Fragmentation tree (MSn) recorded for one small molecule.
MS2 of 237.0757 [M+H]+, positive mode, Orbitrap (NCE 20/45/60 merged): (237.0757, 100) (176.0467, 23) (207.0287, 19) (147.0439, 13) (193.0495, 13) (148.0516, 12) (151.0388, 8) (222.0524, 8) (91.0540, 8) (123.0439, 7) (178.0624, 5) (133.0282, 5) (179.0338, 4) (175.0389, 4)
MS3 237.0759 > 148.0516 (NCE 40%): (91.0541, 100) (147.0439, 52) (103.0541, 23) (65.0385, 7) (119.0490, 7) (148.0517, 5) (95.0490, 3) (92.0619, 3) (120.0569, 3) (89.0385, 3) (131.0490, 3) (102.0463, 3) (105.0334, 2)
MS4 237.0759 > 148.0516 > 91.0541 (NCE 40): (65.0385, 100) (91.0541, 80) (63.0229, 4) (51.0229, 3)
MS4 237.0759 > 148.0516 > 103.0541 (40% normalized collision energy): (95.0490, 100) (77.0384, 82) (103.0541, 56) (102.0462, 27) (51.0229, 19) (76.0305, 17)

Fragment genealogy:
C12H13O5+ -(C3H5O3)-> C9H8O2+ -(CHO2)-> C8H7+
formula	C12H12O5
class	Phenylpropanoids and polyketides / Coumarins and derivatives
np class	Shikimates and Phenylpropanoids > Coumarins
smiles	COc1cc2ccc(=O)oc2c(OC)c1OC
name	Dimethylfraxetin
reported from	Zanthoxylum ailanthoides, Zanthoxylum nitidum and others
